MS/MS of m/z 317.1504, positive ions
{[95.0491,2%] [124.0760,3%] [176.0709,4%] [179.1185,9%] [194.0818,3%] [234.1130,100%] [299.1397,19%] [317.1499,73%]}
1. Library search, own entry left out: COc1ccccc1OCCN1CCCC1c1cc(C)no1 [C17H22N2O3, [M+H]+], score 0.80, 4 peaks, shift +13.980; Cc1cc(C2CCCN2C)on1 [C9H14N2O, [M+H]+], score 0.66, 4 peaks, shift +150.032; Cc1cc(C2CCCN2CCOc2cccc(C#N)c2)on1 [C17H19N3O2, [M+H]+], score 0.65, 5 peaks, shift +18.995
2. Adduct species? [M+H]+
3. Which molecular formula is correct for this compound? C17H20N2O4
4. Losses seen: H2O (water) to 299.1397
5. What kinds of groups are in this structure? carboxylic acid, tertiary amine, benzene ring, pyrrolidine
6. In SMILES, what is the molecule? Cc1cc(C2CCCN2CCOc2cccc(C(=O)O)c2)on1
7. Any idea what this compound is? 3-{2-[2-(3-methyl-1,2-oxazol-5-yl)pyrrolidin-1-yl]ethoxy}benzoic acid
8. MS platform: Bruker timsTOF Pro 2
9. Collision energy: 20 eV
10. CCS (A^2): 174.1
